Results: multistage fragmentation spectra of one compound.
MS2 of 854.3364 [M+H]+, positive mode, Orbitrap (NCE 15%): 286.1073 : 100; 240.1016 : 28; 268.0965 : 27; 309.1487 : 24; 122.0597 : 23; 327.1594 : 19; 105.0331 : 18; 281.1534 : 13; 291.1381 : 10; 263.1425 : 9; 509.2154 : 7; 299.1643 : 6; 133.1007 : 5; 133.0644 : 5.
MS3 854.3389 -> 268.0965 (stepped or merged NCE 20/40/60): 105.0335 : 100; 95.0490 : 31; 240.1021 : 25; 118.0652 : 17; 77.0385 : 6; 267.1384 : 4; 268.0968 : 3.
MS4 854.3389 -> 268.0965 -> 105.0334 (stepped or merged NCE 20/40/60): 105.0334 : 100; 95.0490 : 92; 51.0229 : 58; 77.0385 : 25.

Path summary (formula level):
C47H52NO14+ -(C31H38O11)-> C16H14NO3+ -(C9H9NO2)-> C7H5O+
FORMULA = C47H51NO14
SMILES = CC(=O)OC1C(=O)C2(C)C(O)CC3OCC3(OC(C)=O)C2C(OC(=O)c2ccccc2)C2(O)CC(OC(=O)C(O)C(NC(=O)c3ccccc3)c3ccccc3)C(C)=C1C2(C)C
MAIN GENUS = Taxus
